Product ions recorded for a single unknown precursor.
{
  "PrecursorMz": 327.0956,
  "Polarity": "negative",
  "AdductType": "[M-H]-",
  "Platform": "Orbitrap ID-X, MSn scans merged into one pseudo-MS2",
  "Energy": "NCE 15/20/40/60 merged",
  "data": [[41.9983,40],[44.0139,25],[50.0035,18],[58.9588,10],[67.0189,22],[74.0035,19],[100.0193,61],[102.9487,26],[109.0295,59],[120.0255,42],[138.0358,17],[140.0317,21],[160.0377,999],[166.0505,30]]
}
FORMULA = C15H15F3N2O3
SMILES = O=C(NCCC(O)c1ccco1)Nc1ccc(C(F)(F)F)cc1
